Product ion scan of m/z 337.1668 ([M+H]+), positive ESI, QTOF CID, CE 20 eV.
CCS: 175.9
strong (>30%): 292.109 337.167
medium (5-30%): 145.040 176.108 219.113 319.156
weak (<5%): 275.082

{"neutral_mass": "336.1586", "precursor_ion": "C19H21N4O2+", "fragments": "319.156 C19H19N4O+; 292.109 C17H14N3O2+; 145.040 C8H5N2O+", "neutral_losses": "H2O (water) to 319.156; C2H7N (dimethylamine or ethylamine) to 292.109", "formula": "C19H20N4O2", "rdbe": "12", "groups": "amide, benzene ring, pyrazole", "smiles": "CN(C)C(=O)c1cccc(CCNC(=O)c2cccc3cn[nH]c23)c1"}
